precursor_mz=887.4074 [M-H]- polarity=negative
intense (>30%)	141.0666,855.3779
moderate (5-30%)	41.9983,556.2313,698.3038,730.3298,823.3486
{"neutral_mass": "888.4134", "formula": "C49H54F2N8O6", "fragments": "855.3779 C48H49F2N8O5-, 141.0666 C6H9N2O2-, 41.9983 CNO-", "class": "Benzenoids / Fluorenes", "groups": "amide; methoxy; carbamate; benzene ring; piperidine; pyrrolidine; imidazole", "name": "Ledipasvir", "smiles": "COC(=O)NC(C(=O)N1CC2(CC2)CC1c1ncc(-c2ccc3c(c2)C(F)(F)c2cc(-c4ccc5nc(C6C7CCC(C7)N6C(=O)C(NC(=O)OC)C(C)C)[nH]c5c4)ccc2-3)[nH]1)C(C)C", "instrument": "Orbitrap ID-X, MSn scans merged into one pseudo-MS2", "collision_energy": "merged NCE 20/30/40/60"}
